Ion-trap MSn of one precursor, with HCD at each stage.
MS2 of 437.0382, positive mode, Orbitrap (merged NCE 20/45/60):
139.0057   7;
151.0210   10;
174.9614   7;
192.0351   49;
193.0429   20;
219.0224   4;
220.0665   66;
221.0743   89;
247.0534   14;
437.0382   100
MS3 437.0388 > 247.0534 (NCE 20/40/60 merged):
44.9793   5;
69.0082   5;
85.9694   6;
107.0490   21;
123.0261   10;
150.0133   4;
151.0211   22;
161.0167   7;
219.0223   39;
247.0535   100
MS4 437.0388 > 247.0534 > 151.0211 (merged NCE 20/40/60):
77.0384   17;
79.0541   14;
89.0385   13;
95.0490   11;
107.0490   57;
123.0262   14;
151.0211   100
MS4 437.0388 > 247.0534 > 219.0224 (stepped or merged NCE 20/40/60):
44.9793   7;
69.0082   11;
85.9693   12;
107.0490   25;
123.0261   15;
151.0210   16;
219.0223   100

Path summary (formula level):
C19H18ClN2O4S2+ -(C7H7ClO2S)-> C12H11N2O2S+ -(C2H4)-> C10H7N2O2S+
Note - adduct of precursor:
[M+H]+
Provide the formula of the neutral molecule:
C19H17ClN2O4S2
Structural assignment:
c1(OCC)ccc(-c2csc(NC(=O)CS(=O)(=O)c3ccc(Cl)cc3)n2)cc1
